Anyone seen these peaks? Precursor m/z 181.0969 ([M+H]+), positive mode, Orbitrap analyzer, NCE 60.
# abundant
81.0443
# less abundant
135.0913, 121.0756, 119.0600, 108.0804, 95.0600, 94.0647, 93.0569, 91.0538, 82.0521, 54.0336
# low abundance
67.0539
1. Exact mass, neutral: 180.0899
2. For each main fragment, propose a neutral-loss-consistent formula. 135.0913 C8H11N2+; 121.0756 C7H9N2+; 119.0600 C7H7N2+; 95.0600 C5H7N2+; 94.0647 C6H8N+; 93.0569 C6H7N+; 82.0521 C4H6N2+; 81.0443 C4H5N2+
3. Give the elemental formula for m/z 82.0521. C4H6N2+
4. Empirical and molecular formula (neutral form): C9H12N2O2
5. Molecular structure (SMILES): O=C(O)CC1CCn2cncc2C1
